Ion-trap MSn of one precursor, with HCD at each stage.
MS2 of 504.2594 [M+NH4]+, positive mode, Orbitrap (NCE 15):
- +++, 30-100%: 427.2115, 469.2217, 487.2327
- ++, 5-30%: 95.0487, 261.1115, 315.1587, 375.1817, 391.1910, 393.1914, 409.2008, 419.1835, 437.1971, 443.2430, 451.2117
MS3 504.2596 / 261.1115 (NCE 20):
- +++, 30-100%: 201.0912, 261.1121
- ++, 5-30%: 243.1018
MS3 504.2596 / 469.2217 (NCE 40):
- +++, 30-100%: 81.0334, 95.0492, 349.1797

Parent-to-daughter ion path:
C27H38NO8+, minus C12H21NO4 gives C15H17O4+
C27H38NO8+, minus H5NO gives C27H33O7+
1. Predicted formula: C27H34O8
2. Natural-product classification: Terpenoids / Triterpenoids / Limonoids
3. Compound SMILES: C=C1C2CCC3(C)C(c4ccoc4)OC(=O)CC13OC1CC(=O)C(C)(C)C(C(O)C(=O)OC)C12C
4. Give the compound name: Methyl 6-hydroxyangolensate
5. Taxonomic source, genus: Khaya
